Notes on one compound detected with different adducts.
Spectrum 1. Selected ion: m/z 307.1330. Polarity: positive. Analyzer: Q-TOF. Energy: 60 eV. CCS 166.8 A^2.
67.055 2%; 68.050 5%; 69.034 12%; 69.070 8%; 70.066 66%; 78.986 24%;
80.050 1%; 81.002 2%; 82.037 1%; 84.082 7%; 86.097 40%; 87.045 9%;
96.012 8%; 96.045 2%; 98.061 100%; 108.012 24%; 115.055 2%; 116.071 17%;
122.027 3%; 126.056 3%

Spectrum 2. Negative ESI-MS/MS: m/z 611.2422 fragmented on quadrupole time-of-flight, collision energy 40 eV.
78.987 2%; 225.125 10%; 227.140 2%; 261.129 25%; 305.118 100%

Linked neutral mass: 306.1257 from 307.1330 as [M+H]+, 306.1247 from 611.2422 as [2M-H]-
1. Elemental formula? C12H22N2O5S
2. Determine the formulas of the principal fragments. from the [M+H]+ precursor, 108.012 C2H6NO2S+, 98.061 C5H8NO+, 86.097 C5H12N+, 78.986 CH3O2S+, 70.066 C4H8N+
3. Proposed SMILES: CCC(C)C(NS(C)(=O)=O)C(=O)N1CCC(C(=O)O)C1
